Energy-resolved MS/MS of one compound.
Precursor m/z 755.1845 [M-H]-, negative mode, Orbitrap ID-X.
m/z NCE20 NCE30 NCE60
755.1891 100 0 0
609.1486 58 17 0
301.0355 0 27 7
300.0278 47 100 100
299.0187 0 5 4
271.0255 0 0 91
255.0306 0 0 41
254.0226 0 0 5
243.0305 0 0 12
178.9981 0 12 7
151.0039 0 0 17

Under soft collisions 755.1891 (C36H35O18-) leads; under hard collisions 300.0278 (C15H8O7-) leads.
1. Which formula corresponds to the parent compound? C36H36O18
2. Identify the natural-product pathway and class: Shikimates and Phenylpropanoids / Flavonoids / Flavonols
3. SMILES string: CC1OC(Oc2c(-c3ccc(O)c(O)c3)oc3cc(O)cc(O)c3c2=O)C(OC2OC(COC(=O)C=Cc3ccc(O)cc3)C(O)C(O)C2O)C(O)C1O
4. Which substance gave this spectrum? Quercetin 3-O-[2''-O-(6'''-O-p-coumaroyl)-b-D-glucopyranosyl]-a-L-rhamnopyranoside
